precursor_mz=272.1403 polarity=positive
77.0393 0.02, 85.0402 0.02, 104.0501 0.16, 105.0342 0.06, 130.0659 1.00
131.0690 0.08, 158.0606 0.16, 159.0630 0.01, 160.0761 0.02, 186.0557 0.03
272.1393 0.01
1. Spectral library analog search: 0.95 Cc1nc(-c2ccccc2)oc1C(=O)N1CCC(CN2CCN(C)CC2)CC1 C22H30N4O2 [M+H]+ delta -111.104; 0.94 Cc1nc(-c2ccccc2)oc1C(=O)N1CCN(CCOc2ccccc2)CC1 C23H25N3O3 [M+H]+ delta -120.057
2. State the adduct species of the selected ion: [M+H]+
3. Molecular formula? C15H17N3O2
4. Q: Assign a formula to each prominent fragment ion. 158.0606 C10H8NO+; 130.0659 C9H8N+
5. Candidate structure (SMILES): Cc1nc(-c2ccccc2)oc1C(=O)N1CCC(N)C1
6. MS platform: Bruker timsTOF Pro 2
7. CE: 40 eV
8. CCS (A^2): 164.6
